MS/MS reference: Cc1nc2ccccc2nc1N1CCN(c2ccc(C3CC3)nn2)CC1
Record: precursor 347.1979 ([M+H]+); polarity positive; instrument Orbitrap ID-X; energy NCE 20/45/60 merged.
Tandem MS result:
strong (>30%): 347.198 [C20H23N6+] 162.102 [C9H12N3+] 186.103 [C11H12N3+]
medium (5-30%): 143.060 [C9H7N2+] 188.118 [C11H14N3+]
weak (<5%): 58.065 [C3H8N+] 212.118 [C13H14N3+] 44.049 [C2H6N+] 159.092 [C10H11N2+] 119.060 [C7H7N2+] 160.087 [C9H10N3+] 135.092
